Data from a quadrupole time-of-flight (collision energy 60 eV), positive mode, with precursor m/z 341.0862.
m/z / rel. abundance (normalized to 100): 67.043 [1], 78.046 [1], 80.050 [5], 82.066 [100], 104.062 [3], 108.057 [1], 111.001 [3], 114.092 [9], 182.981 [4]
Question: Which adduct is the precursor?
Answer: [M+H]+
Question: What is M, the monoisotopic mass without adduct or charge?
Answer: 340.0786
Question: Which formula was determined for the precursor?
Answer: C15H22BrN2O2+
Question: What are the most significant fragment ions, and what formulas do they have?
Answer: 114.092 C6H12NO+; 82.066 C5H8N+; 80.050 C5H6N+
Question: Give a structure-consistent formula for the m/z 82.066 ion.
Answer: C5H8N+
Question: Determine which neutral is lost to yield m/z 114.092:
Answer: C9H10BrNO
Question: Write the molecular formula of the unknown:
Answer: C15H21BrN2O2
Question: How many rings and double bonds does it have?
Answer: 6
Question: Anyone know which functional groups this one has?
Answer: amide, methoxy, tertiary amine, benzene ring, pyrrolidine, aryl bromide
Question: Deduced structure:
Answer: COC1CC(C(=O)NCc2cc(Br)ccc2C)N(C)C1
